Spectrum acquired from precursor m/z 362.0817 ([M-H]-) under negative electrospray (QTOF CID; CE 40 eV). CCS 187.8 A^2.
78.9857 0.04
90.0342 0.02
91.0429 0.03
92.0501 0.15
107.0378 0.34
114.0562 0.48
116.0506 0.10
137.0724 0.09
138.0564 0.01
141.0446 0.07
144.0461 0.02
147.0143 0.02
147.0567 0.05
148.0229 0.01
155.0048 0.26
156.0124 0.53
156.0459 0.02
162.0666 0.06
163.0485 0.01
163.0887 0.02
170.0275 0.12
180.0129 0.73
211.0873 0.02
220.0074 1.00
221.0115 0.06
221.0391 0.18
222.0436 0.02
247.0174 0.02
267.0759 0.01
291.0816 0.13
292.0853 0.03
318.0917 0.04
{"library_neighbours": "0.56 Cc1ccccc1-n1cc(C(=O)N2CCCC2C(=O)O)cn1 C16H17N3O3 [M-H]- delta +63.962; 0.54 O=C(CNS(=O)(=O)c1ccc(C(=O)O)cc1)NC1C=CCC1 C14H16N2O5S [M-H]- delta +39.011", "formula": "C16H17N3O5S", "smiles": "CS(=O)(=O)c1ccccc1-n1cc(C(=O)N2CCCC2C(=O)O)cn1"}
